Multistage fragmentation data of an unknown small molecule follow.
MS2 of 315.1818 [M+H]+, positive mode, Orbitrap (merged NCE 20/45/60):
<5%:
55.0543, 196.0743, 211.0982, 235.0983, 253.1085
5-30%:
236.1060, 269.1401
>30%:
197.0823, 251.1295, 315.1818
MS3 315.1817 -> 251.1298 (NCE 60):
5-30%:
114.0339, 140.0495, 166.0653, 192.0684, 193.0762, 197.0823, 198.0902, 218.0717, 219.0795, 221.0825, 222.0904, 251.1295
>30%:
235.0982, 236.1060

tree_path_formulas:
C17H23N4O2+ -(C2H8O2)-> C15H15N4+
FORMULA	C17H22N4O2
SMILES	CCOCc1nc2c(N)nc3ccccc3c2n1CC(C)(C)O
NAME	1-[2-(ethoxymethyl)-4-imino-5H-imidazo[4,5-c]quinolin-1-yl]-2-methylpropan-2-ol
